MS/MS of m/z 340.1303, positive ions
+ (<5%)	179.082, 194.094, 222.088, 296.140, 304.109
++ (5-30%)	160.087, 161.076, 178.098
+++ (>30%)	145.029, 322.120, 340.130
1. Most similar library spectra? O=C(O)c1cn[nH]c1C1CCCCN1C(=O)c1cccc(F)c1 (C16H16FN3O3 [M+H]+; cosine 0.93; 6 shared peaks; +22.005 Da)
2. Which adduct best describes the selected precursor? [M+H]+
3. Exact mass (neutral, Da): 339.1219
4. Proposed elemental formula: C18H17N3O4
5. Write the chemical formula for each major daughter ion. 322.120 C18H16N3O3+; 178.098 C9H12N3O+; 145.029 C9H5O2+
6. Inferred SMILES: C1CCC(c2[nH]ncc2C(=O)O)N(C(=O)c2coc3ccccc23)C1
7. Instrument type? Bruker timsTOF Pro 2
8. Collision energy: 20 eV
9. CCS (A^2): 176.7
